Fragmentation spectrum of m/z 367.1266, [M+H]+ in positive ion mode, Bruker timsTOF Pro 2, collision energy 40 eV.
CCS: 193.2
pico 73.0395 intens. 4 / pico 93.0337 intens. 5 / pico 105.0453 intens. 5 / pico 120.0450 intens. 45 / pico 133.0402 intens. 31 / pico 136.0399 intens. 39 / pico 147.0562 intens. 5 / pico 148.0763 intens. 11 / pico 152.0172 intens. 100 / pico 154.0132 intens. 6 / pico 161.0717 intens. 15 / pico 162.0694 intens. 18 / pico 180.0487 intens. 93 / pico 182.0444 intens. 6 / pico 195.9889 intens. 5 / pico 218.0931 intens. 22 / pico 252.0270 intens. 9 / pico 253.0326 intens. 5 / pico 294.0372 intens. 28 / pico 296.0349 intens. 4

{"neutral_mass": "366.1184", "candidate_formulas": "C16H22N4O2S2 (+2.5 ppm), C18H20F2N2O2S (-5.5 ppm), C12H20ClFN6O4 (-6.9 ppm); 116 CHNOPSFCl formulas within 10 ppm", "formula": "C16H22N4O2S2", "fragments": "294.0372 C12H12N3O2S2+, 252.0270 C10H10N3OS2+, 120.0450 C7H6NO+, 93.0337 C6H5O+", "name": "N-tert-butyl-2-({5-[(2-ethoxyphenyl)amino]-1,3,4-thiadiazol-2-yl}sulfanyl)acetamide", "smiles": "CC(C)(C)NC(=O)CSc1nnc(Nc2ccccc2OCC)s1"}
